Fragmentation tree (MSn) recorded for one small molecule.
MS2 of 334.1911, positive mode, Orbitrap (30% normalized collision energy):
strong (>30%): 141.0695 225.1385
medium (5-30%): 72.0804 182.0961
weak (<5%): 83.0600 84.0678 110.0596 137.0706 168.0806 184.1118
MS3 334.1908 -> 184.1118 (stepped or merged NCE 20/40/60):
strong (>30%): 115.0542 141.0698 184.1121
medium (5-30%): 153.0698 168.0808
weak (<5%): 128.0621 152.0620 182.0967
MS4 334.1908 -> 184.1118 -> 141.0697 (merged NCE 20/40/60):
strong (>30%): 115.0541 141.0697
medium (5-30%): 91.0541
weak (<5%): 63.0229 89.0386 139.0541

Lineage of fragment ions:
C21H24N3O+ -(C8H10N2O)-> C13H14N+ -(C2H5N)-> C11H9+
{"adduct": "[M+H]+", "formula": "C21H23N3O", "smiles": "CC(=NN1CCN(Cc2cccc3ccccc23)CC1)c1ccco1"}
